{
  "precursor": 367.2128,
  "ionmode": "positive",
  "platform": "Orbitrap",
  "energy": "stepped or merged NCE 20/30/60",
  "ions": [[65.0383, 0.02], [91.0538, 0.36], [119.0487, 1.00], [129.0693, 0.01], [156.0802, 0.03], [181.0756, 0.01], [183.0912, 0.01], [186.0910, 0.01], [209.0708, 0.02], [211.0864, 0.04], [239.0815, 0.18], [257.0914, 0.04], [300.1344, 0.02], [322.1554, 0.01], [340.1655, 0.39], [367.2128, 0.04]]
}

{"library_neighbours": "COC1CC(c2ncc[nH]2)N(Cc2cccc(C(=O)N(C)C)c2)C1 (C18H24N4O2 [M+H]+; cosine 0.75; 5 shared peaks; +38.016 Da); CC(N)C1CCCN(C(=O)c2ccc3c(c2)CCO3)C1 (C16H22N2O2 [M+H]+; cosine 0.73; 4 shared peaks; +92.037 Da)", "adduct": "[M+H]+", "neutral_mass": "366.2056", "candidate_formulas": "C21H26N4O2 (-0.1 ppm), C13H28ClFN8O (-0.9 ppm), C18H30ClF3N2 (+1.5 ppm), C18H32F2O3S (+4.1 ppm); 20 CHNOPSFCl formulas within 5 ppm", "formula": "C21H26N4O2", "smiles": "CCNC(=O)c1ccc(NCc2cccc(C(=O)N3CCCCC3)c2)nc1"}
